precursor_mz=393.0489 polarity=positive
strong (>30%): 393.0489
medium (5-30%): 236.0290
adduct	[M+H]+
neutral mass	392.0420
candidate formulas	C18H17ClN2O2S2 (-1.0 ppm), C18H8F4N2O4 (-1.0 ppm), C12H12F3N6O2PS (-4.1 ppm); 118 CHNOPSFCl formulas within 5 ppm
formula	C18H17ClN2O2S2
groups	sulfonamide; benzene ring; thiazole; aryl chloride
smiles	Cc1nc(-c2ccc(Cl)cc2)sc1CCNS(=O)(=O)c1ccccc1
instrument	Orbitrap ID-X
collision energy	20% (normalized)
